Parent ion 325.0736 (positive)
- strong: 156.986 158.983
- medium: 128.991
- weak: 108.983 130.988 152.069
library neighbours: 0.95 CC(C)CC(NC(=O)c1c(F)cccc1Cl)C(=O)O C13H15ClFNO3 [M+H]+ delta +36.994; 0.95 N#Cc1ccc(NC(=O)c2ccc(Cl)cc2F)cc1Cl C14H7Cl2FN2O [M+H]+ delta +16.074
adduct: [M+H]+
neutral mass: 324.0653
candidate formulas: C13H13ClF4N2O (+3.3 ppm), C7H16Cl2F2N6O2 (-5.1 ppm), C9H20ClF2N2O2PS (+7.3 ppm), C11H15F3N4S2 (-8.3 ppm), C13H19ClFO4P (-9.3 ppm); 92 CHNOPSFCl formulas within 10 ppm
formula: C13H13ClF4N2O
smiles: C1CC(C(F)(F)F)N(C(=O)c2ccc(Cl)cc2F)CC1N
instrument: Bruker timsTOF Pro 2
collision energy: 40 eV
ccs: 168.1
